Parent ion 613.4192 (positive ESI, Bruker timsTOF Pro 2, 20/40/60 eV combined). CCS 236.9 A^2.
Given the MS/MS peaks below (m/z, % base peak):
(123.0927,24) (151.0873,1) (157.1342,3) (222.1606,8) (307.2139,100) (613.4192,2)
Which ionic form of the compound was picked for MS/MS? [2M+H]+. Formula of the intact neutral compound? C16H26N4O2. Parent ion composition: C32H53N8O4+. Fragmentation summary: 307.2139 C16H27N4O2+, 222.1606 C12H20N3O+, 157.1342 C8H17N2O+, 123.0927 C7H11N2+. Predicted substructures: amide; lactam; piperazine; pyrazole. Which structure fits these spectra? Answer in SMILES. CCC1C(=O)N(CC)CCN1C(=O)C(C)c1c(C)n[nH]c1C.
